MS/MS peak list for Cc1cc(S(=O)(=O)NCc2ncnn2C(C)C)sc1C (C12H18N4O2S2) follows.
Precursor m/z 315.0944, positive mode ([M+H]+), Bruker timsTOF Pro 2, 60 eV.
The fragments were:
65.039 12
67.055 36
70.041 2
70.996 4
77.039 13
78.048 8
82.041 46
97.011 5
97.052 4
99.027 100
111.027 25
126.038 4
127.022 42
CCS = 174.3
